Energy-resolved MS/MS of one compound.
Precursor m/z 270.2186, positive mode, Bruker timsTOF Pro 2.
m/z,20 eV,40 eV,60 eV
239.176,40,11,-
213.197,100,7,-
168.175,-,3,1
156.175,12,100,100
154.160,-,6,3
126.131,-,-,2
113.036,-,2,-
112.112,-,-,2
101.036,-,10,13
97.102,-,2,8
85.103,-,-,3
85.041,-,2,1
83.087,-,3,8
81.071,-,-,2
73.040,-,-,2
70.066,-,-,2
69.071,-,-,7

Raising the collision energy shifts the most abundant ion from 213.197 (C12H25N2O+) to 156.175 (C10H22N+).
How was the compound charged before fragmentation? [M+H]+. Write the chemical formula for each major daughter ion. 239.176 C13H23N2O2+; 213.197 C12H25N2O+; 156.175 C10H22N+; 101.036 C3H5N2O2+. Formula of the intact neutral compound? C14H27N3O2. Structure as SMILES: CCC1(CC)CCCN(C(=O)CNC(=O)NC)CC1. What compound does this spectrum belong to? 1-[2-(4,4-diethylazepan-1-yl)-2-oxoethyl]-3-methylurea.
